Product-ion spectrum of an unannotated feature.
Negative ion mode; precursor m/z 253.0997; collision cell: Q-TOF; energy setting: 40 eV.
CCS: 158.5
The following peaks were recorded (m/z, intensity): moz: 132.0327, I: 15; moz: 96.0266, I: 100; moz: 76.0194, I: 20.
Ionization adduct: [M-H]-
Interpreted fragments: 132.0327 C7H4N2O-, 96.0266 C5H3FN-, 76.0194 C5H2N-
The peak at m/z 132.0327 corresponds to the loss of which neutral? C5H10FO2
Empirical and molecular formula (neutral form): C12H15FN2O3
Functional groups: carboxylic acid, amide, pyridine, aryl fluoride
Top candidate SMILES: c1nccc(C(=O)NC(C(=O)O)C(C)CC)c1F
